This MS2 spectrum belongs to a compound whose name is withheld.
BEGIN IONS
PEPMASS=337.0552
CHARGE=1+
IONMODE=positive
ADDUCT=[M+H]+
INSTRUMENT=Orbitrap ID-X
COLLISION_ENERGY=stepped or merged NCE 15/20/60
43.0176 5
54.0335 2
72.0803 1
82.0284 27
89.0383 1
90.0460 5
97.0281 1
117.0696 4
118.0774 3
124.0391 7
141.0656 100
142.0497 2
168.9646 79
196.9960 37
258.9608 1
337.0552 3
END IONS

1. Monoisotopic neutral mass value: 336.0473
2. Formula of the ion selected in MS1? C15H18BrN2O2+
3. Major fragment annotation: 196.9960 C9H10Br+; 141.0656 C6H9N2O2+; 124.0391 C6H6NO2+; 117.0696 C9H9+; 82.0284 C4H4NO+
4. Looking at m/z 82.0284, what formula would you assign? C4H4NO+
5. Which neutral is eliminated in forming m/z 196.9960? C6H8N2O2
6. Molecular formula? C15H17BrN2O2
7. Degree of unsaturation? 8
8. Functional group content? amide; benzene ring; aryl bromide
9. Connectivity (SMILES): Cc1noc(C)c1C(=O)NC(C)(C)c1ccccc1Br
